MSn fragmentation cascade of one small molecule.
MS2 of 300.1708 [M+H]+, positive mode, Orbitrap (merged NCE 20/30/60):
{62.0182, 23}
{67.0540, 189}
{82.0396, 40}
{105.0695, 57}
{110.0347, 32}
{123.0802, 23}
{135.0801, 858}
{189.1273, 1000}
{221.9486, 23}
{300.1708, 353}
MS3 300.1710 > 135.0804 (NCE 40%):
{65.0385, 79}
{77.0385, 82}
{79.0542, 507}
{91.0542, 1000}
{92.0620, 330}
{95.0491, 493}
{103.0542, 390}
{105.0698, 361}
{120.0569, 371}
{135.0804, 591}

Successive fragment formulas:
C17H22N3O2+ -(C8H11N3O)-> C9H11O+
Assigned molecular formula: C17H21N3O2. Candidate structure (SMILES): O=C(Nc1cn[nH]c1)C1(c2ccc(C)c(OC)c2)CCCC1.
